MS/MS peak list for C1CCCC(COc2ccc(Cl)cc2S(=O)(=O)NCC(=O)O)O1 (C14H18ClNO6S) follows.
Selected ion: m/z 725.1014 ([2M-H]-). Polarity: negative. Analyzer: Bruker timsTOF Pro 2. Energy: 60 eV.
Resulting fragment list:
**>30%** 362.0478, 304.0416, 126.9951
**5-30%** 225.0689
CCS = 247.1
